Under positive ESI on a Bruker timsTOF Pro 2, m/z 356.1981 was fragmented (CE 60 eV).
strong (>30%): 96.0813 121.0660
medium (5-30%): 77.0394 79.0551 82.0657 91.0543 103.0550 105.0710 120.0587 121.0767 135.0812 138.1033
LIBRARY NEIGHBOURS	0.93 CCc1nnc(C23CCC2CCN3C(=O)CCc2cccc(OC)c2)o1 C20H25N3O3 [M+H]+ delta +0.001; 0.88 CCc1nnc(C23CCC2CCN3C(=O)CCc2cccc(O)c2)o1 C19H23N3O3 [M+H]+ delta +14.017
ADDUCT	[M+H-H2O]+
NEUTRAL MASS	373.2026
FORMULA	C18H24FN7O
FRAGMENTS	105.0710 C8H9+, 103.0550 C8H7+, 96.0813 C6H10N+, 91.0543 C7H7+, 82.0657 C5H8N+
SMILES	O=C(NCC12CCCC1CN(c1ccc3nnnn3n1)C2)C1(F)CCCC1
